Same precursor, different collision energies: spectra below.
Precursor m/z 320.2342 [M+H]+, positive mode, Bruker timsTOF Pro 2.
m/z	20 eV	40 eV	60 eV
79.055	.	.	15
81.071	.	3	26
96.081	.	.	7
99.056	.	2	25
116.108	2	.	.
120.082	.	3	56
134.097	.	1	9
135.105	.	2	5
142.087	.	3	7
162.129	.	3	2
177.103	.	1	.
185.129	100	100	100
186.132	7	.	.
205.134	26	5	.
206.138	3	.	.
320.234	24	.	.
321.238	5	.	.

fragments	205.134 C12H17N2O+, 185.129 C9H17N2O2+, 120.082 C8H10N+, 99.056 C4H7N2O+, 81.071 C6H9+, 79.055 C6H7+
formula	C18H29N3O2
smiles	C(C)N(CCNC(=O)N1CC(C)C(CO)C1)c1ccccc1C
